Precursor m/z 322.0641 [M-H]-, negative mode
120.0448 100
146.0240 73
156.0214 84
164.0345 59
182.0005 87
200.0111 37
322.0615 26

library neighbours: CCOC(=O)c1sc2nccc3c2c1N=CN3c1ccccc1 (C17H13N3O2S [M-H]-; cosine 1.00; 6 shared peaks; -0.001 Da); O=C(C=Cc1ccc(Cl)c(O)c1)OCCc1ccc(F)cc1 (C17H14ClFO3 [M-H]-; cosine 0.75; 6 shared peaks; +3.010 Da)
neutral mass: 323.0724
formula: C16H15ClFNO3
fragments: 182.0005 C8H5ClNO2-; 164.0345 C8H6NO3-; 156.0214 C7H7ClNO-; 146.0240 C8H4NO2-; 120.0448 C7H6NO-
groups: phenol, carbamate, benzene ring, aryl fluoride, aryl chloride
smiles: O=C(NCc1ccc(Cl)c(O)c1)OCCc1ccc(F)cc1
name: 4-FLUOROPHENETHYL 4-CHLORO-3-HYDROXYBENZYLCARBAMATE
instrument: Orbitrap ID-X
collision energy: 30% (normalized)
